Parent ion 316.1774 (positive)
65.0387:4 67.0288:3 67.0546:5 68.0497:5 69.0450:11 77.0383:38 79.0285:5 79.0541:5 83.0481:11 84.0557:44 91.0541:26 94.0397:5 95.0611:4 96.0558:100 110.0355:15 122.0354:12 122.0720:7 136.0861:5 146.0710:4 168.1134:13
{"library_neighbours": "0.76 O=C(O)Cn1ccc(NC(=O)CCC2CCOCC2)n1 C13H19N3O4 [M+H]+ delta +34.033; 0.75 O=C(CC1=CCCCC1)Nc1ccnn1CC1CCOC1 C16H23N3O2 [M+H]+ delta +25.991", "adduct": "[M+H]+", "candidate_formulas": "C8H23ClFN9O (+1.0 ppm), C16H21N5O2 (+1.9 ppm), C13H25ClF3N3 (+3.8 ppm), C10H23F2N5O4 (-5.4 ppm), C13H27F2NO3S (+6.8 ppm); 24 CHNOPSFCl formulas within 10 ppm", "formula": "C16H21N5O2", "fragments": "168.1134 C8H14N3O+, 122.0354 C5H4N3O+, 110.0355 C4H4N3O+, 96.0558 C4H6N3+, 91.0541 C7H7+, 84.0557 C3H6N3+, 77.0383 C6H5+, 69.0450 C3H5N2+", "smiles": "N(C(=O)CCC1(CCC#C)N=N1)c1ccnn1CC1CCOC1", "instrument": "Bruker timsTOF Pro 2", "collision_energy": "60 eV", "ccs": "172.8"}
